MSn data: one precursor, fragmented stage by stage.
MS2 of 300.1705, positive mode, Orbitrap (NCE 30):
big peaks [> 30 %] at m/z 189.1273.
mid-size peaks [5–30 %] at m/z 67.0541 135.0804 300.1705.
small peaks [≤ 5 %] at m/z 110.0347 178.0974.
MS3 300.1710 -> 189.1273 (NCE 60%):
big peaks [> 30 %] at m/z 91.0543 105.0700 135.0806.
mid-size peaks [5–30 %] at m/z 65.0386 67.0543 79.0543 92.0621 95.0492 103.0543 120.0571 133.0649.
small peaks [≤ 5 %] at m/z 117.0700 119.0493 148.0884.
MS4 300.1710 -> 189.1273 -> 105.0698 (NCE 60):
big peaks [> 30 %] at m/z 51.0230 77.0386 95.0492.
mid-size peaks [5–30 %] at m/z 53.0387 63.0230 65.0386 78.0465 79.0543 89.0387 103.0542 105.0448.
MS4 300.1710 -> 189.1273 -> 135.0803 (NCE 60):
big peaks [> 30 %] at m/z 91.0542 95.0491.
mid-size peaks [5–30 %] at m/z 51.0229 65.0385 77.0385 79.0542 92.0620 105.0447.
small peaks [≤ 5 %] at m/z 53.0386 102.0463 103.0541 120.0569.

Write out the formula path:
C17H22N3O2+ -(C4H5N3O)-> C13H17O+ -(C5H8O)-> C8H9+
C17H22N3O2+ -(C4H5N3O)-> C13H17O+ -(C4H6)-> C9H11O+
Q: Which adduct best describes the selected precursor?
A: [M+H]+
Q: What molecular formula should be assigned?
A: C17H21N3O2
Q: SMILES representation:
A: COc1cc(C2(C(=O)Nc3cn[nH]c3)CCCC2)ccc1C
